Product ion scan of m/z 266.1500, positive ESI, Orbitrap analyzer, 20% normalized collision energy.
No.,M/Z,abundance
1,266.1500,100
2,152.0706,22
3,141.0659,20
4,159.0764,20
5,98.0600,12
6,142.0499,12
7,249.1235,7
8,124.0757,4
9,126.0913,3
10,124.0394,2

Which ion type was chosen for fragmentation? [M+H]+
Monoisotopic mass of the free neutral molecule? 265.1426
Candidate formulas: C13H19N3O3 (+0.3 ppm), C11H21F2N3S (+1.1 ppm), C10H20FN3O4 (-4.0 ppm); 5 CHNOPSFCl formulas within 5 ppm
Top-ranked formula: C13H19N3O3
Precursor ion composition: C13H20N3O3+
Interpreted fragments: 152.0706 C8H10NO2+; 141.0659 C6H9N2O2+; 98.0600 C5H8NO+
Which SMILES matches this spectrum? C1C(C(N)=O)CCN1C(=O)c1oc(C(C)C)nc1C
